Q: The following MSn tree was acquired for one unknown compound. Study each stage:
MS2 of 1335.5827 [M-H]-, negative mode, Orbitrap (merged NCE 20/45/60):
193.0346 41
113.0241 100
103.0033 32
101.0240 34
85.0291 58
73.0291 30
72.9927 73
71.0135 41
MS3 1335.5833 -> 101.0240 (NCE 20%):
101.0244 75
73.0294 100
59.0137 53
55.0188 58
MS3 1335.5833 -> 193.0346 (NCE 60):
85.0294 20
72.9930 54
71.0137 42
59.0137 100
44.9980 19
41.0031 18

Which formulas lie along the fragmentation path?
C62H95O31- -(C58H90O28)-> C4H5O3-
C62H95O31- -(C56H86O24)-> C6H9O7-
Question: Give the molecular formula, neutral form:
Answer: C62H96O31
Question: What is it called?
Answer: Herniariasaponin 3
Question: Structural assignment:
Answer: CC(=O)OC1C(C)OC(OC(=O)C23CCC(C)(C)CC2C2=CCC4C5(C)CC(O)C(OC6OC(C(=O)O)C(O)C(O)C6O)C(C)(C(=O)O)C5CCC4(C)C2(C)CC3)C(OC2OC(C)C(O)C(OC3OC(CO)C(O)C(O)C3O)C2O)C1OC1OC(CO)C(O)C(O)C1O
